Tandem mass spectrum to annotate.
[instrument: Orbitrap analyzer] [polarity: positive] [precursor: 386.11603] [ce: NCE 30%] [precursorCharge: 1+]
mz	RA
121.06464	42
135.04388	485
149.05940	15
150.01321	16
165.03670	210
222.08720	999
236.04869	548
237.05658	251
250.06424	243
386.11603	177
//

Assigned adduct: [M+H]+. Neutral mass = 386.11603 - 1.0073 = 385.1088 Da.
Got 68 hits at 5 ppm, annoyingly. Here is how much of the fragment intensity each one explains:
C14H20ClN7O2S 0.0 ppm, 100%
C13H20N7O3PS +0.4 ppm, 100%
C12H16FN9O3S +1.7 ppm, 100%
C19H19N3O4S -2.3 ppm, 100%
Result: C19H19N3O4S (-2.3 ppm, RDBE 12). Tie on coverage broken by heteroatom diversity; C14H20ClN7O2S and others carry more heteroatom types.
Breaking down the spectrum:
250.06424 C11H12N3O2S+, loss of C8H8O2
236.04869 C10H10N3O2S+, loss of C9H10O2
165.03670 C9H9OS+, loss of C10H11N3O3
135.04388 C8H7O2+, loss of C11H13N3O2S; methylenedioxybenzyl or methoxybenzoyl
121.06464 C8H9O+, loss of C11H11N3O3S
Proposed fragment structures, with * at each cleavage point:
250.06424 *CSc1c(C)cnc2c1c(=O)n(C)c(=O)n2C
236.04869 *Sc1c(C)cnc2c1c(=O)n(C)c(=O)n2C
135.04388 *C(=O)c1ccc(OC)cc1
121.06464 *CC(=O)c1ccc(*)cc1
The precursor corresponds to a C19H19N3O4S species with structure COc1ccc(C(=O)CSc2c(C)cnc3c2c(=O)n(C)c(=O)n3C)cc1.
